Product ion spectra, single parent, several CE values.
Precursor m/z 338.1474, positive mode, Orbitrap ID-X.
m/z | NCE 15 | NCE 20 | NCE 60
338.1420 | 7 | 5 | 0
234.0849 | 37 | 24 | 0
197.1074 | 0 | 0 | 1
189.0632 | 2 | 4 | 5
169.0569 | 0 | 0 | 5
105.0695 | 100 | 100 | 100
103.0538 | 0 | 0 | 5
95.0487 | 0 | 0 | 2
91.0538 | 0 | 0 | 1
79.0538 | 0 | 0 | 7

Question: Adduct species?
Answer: [M+H]+
Question: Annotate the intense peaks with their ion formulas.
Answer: 234.0849 C9H11F3N3O+, 105.0695 C8H9+
Question: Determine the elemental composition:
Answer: C17H18F3N3O
Question: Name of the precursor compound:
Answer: 2-[5-cyclopropyl-3-(trifluoromethyl)-1H-pyrazol-1-yl]-N-(1-phenylethyl)acetamide
Question: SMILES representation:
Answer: CC(NC(=O)Cn1nc(C(F)(F)F)cc1C1CC1)c1ccccc1
